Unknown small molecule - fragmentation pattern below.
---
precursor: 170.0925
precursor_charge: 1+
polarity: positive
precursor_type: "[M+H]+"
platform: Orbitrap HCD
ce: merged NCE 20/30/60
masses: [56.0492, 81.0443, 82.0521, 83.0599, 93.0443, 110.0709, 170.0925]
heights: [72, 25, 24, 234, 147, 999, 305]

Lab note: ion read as [M+H]+, so M = 170.0925 - 1.0073 = 169.0852 Da.
The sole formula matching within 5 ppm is C7H11N3O2, at +0.6 ppm with RDBE 4.
Key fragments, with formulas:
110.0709 C5H8N3+, loss of C2H4O2; histidine immonium
93.0443 C5H5N2+, loss of C2H7NO2
83.0599 C4H7N2+, loss of C3H5NO2
56.0492 C3H6N+, loss of C4H6N2O2
Cleaved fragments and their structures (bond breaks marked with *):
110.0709 *C(N)Cc1cnc[nH]1
93.0443 *C(*)Cc1cnc[nH]1
83.0599 *Cc1cnc[nH]1
Class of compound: Organic acids and derivatives / Carboxylic acids and derivatives
Conclusion: Histidine methyl ester, C7H11N3O2, COC(=O)C(N)Cc1cnc[nH]1.
